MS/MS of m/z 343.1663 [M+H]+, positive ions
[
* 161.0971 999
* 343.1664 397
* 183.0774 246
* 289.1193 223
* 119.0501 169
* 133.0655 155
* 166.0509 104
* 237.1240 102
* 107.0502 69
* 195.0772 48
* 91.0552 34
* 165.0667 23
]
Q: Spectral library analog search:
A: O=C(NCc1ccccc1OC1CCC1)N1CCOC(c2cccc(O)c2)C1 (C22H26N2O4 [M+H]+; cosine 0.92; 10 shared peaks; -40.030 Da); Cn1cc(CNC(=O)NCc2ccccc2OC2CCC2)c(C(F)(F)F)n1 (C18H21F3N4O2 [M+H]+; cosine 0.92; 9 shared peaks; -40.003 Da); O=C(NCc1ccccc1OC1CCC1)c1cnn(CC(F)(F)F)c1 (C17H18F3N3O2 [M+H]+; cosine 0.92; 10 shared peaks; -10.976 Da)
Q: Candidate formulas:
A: C19H22N2O4 (+3.1 ppm), C13H24F2N2O6 (-3.6 ppm), C11H27ClN6O2S (-4.2 ppm), C20H23FN2S (+7.1 ppm); 55 CHNOPSFCl formulas within 10 ppm
Q: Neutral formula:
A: C19H22N2O4
Q: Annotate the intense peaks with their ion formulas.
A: 289.1193 C15H17N2O4+, 195.0772 C9H11N2O3+, 183.0774 C8H11N2O3+, 166.0509 C8H8NO3+, 161.0971 C11H13O+, 133.0655 C9H9O+, 119.0501 C8H7O+, 107.0502 C7H7O+
Q: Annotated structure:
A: O=C(NCc1ccccc1OC1CCC1)c1ncoc1C1CCCO1
Q: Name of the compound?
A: N-[(2-cyclobutoxyphenyl)methyl]-5-(oxolan-2-yl)-1,3-oxazole-4-carboxamide
Q: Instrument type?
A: Bruker timsTOF Pro 2
Q: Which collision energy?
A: 20 eV
Q: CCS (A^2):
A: 182.1
